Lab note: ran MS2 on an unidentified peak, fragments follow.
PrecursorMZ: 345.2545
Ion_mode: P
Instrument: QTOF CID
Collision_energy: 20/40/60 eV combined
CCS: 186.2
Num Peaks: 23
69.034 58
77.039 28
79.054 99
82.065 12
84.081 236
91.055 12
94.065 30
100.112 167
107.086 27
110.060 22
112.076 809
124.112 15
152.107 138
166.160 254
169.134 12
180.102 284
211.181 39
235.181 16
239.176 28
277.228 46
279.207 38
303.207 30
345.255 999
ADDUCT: [M+H]+
FORMULA: C21H32N2O2
SMILES: CC(C)N(CC1CC2C=CC1C2)C(=O)C1CCN(C(=O)C2CC2)CC1
